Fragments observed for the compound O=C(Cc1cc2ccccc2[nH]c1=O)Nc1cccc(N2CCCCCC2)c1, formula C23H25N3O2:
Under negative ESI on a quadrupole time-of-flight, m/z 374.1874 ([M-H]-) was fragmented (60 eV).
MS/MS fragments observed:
|m/z|Relative intensity|Ion|
|-----|-----|-----|
|129.0584|3|C9H7N-|
|130.0659|18|C9H8N-|
|156.0447|10|C10H6NO-|
|157.0524|11|C10H7NO-|
|158.0612|100|C10H8NO-|
|184.0401|44|C11H6NO2-|
|189.1397|8|C12H17N2-|
Ion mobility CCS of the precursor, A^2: 201.3
